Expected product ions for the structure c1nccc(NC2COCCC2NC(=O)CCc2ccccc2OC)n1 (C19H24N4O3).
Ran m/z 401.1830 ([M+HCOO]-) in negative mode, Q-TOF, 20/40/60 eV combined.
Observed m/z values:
mzs: [94.042,120.057,146.072,193.110,355.178]
intensities: [6,8,3,64,100]
label: ["C4H4N3-","C6H6N3-","C8H8N3-","C9H13N4O-","C19H23N4O3-"]
CCS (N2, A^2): 192.0
